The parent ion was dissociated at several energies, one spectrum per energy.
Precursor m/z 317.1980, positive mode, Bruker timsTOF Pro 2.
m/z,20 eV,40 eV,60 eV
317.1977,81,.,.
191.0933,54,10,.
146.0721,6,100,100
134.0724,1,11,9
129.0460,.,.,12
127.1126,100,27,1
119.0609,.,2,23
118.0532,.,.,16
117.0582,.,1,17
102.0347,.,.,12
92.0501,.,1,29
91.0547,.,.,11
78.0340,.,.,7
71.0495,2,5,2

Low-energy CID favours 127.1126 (C8H15O+), whereas high-energy CID favours 146.0721 (C8H8N3+).
Adduct:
[M+H]+
Which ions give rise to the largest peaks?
191.0933 C9H11N4O+, 146.0721 C8H8N3+, 134.0724 C7H8N3+, 129.0460 C8H5N2+, 127.1126 C8H15O+, 92.0501 C6H6N+, 91.0547 C7H7+
From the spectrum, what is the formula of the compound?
C17H24N4O2
2D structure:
Cc1nn(CC(=O)NC(C)(C)C2CCCCO2)c2ncccc12
What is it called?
2-{3-methyl-1H-pyrazolo[3,4-b]pyridin-1-yl}-N-[2-(oxan-2-yl)propan-2-yl]acetamide
